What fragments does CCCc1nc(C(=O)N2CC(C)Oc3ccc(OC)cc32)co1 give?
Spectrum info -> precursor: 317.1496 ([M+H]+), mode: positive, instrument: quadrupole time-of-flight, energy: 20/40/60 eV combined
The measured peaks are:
> 30 %: 138.055, 317.150
5–30 %: 110.060, 150.056, 156.066, 179.095, 206.082
≤ 5 %: 80.050, 135.032, 247.108
